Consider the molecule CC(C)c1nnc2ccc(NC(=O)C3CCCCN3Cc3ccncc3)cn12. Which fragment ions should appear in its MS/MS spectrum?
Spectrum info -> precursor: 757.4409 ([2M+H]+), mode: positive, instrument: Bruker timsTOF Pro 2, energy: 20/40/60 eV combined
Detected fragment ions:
intense [>30%] at m/z 379.226 [C21H27N6O+].
moderate [5-30%] at m/z 175.123 [C11H15N2+] 177.114 [C9H13N4+].
